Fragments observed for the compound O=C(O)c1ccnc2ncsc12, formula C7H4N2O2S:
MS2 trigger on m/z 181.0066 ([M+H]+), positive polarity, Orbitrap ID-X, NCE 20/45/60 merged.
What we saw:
Mass;Abund;assignment
78.034;3;
82.995;10;
110.006;11;
137.017;13;C6H5N2S+
153.012;4;C6H5N2OS+
181.007;100;C7H5N2O2S+
